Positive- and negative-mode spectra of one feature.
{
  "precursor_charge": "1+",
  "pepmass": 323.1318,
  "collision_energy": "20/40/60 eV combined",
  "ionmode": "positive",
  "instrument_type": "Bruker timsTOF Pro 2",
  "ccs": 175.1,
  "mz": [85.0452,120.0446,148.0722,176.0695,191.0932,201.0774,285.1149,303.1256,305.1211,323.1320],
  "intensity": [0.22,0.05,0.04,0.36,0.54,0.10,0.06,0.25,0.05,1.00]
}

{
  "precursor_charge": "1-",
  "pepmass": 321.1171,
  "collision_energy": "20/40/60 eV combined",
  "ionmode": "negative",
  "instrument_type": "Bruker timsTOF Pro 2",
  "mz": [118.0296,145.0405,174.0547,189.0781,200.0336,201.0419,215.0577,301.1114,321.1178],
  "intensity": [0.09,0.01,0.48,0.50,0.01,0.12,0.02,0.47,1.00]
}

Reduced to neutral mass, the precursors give 322.1245 from 323.1318 as [M+H]+, 322.1244 from 321.1171 as [M-H]-.
formula: C15H16F2N4O2
fragments: from the [M-H]- precursor, 301.1114 C15H14FN4O2-; 201.0419 C9H5N4O2-; 189.0781 C9H9N4O-
smiles: COc1ccccc1-c1nnc(NC(=O)C2CCC(F)(F)C2)[nH]1
